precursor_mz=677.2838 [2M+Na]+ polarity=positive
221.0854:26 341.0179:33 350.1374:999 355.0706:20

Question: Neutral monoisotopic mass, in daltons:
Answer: 327.1471
Question: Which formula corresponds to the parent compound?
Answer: C19H21NO4
Question: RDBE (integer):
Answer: 10
Question: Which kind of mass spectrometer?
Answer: Bruker timsTOF Pro 2
Question: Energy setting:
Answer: 40 eV
Question: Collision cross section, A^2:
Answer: 240.4
